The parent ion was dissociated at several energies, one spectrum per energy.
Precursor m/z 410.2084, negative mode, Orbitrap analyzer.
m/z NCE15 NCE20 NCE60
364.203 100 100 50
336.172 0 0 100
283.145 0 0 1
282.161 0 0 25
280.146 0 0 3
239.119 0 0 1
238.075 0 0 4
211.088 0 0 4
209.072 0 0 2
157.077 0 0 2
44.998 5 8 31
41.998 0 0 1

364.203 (C22H26N3O2-) dominates at low energy and 336.172 (C20H22N3O2-) at high energy.
Give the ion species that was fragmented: [M+HCOO]-. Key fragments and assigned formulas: 364.203 C22H26N3O2-; 336.172 C20H22N3O2-; 282.161 C17H20N3O-. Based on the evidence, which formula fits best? C22H27N3O2. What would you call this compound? N-[5-(AZEPANE-1-CARBONYL)-2-METHYLQUINOLIN-7-YL]CYCLOBUTANECARBOXAMIDE. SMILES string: Cc1ccc2c(C(=O)N3CCCCCC3)cc(NC(=O)C3CCC3)cc2n1.
